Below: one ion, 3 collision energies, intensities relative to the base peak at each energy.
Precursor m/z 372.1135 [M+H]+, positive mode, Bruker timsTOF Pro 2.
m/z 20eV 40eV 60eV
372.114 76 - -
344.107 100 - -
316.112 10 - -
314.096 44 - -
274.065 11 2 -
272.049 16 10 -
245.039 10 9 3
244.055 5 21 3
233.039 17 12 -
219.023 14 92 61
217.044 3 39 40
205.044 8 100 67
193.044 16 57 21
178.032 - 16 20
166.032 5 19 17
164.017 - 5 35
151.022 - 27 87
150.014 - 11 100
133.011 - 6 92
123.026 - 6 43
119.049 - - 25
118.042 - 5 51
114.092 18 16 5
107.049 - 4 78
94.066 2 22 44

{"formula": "C17H17N5O3S", "smiles": "CC1(Cn2cc(C(=O)Nc3nc(-c4cccc(O)c4)cs3)nn2)COC1"}
